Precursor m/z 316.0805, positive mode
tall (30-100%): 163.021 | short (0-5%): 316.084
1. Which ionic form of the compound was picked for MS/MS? [M+H]+
2. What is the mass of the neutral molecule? 315.0729
3. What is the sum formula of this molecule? C17H14FNO2S
4. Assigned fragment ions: 163.021 C9H7OS+
5. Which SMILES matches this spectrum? c1(-c2cccs2)ccc(CNC(=O)Cc2ccc(F)cc2)o1
6. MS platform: Orbitrap ID-X
7. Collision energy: 20% (normalized)
